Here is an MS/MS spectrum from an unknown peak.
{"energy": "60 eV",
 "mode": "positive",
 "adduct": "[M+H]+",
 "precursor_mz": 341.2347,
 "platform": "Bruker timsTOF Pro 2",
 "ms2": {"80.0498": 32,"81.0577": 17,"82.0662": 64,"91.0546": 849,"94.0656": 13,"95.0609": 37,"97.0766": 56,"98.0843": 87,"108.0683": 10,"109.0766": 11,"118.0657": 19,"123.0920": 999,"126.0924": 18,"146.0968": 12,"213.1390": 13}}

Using [M+H]+, the arithmetic 341.2347 - 1.0073 gives 340.2274 Da for M.
20 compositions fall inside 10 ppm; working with C20H28N4O (+3.3 ppm; RDBE 9).
Proposed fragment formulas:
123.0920 C7H11N2+, loss of C13H18N2O
98.0843 C5H10N2+, loss of C15H19N2O
97.0766 C5H9N2+, loss of C15H20N2O
95.0609 C5H7N2+, loss of C15H22N2O
91.0546 C7H7+, loss of C13H22N4O; benzyl/tropylium
82.0662 C5H8N+, loss of C15H21N3O
80.0498 C5H6N+, loss of C15H23N3O
Likely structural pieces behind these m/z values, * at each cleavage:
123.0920 *C(C)n1nc(C)cc1C
98.0843 *N1CCCN(*)CC1
97.0766 *n1nc(C)cc1C
95.0609 *n1nc(C)cc1C
Best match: Cc1cc(C)n(C(C)C(=O)N2CCCN(Cc3ccccc3)CC2)n1 [C20H28N4O]
